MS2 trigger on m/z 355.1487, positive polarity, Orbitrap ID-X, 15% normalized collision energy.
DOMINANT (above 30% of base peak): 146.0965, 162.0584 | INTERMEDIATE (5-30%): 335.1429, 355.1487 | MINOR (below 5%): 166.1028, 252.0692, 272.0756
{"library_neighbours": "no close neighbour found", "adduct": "[M+H]+", "candidate_formulas": "C17H23FN2O3S (+0.2 ppm), C15H25F3N2S2 (+0.8 ppm), C18H16F2N6 (+2.7 ppm), C12H18F4N6O2 (-3.7 ppm); 37 CHNOPSFCl formulas within 5 ppm", "formula": "C17H23FN2O3S", "fragments": "335.1429 C17H23N2O3S+, 162.0584 C6H12NO2S+, 146.0965 C10H12N+", "groups": "amide; sulfonamide; benzene ring; piperidine; pyrrolidine", "smiles": "CS(=O)(=O)N1CCCCC1C(=O)N1CCC(F)(c2ccccc2)C1"}
